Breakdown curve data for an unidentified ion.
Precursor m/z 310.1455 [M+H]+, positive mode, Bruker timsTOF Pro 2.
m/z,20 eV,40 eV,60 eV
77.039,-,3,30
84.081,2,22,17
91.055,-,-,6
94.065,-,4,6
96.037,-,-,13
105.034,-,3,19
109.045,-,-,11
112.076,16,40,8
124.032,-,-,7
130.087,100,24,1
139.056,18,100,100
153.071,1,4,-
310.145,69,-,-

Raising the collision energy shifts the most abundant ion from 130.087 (C6H12NO2+) to 139.056 (C8H8FO+).
1. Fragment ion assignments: 139.056 C8H8FO+, 130.087 C6H12NO2+, 112.076 C6H10NO+, 109.045 C7H6F+, 96.037 C6H5F+, 84.081 C5H10N+, 77.039 C6H5+
2. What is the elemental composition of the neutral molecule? C16H20FNO4
3. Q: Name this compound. 1-[3-(3-fluoro-4-methoxyphenyl)propanoyl]piperidine-4-carboxylic acid
4. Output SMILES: COc1ccc(CCC(=O)N2CCC(C(=O)O)CC2)cc1F
